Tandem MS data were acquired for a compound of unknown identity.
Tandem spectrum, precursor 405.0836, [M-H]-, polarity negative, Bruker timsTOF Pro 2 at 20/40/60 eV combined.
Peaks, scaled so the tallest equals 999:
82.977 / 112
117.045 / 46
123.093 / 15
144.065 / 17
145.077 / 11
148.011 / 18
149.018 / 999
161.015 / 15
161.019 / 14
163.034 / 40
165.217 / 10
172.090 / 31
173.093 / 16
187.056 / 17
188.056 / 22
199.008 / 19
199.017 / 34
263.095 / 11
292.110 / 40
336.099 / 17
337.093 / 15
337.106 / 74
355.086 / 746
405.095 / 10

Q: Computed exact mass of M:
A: 406.0911
Q: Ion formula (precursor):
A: C18H15F2N4O3S-
Q: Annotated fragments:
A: 355.086 C17H15N4O3S-, 149.018 C7H5N2S-, 82.977 CHF2S-
Q: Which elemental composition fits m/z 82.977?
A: CHF2S-
Q: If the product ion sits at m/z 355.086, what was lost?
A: CF2
Q: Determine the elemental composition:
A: C18H16F2N4O3S
Q: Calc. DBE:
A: 12
Q: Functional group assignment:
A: ester; amide; methoxy; thioether; benzene ring; pyridine; imidazole
Q: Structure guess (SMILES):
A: c1cccnc1C(NC(=O)Cn1c(SC(F)F)nc2ccccc21)C(=O)OC
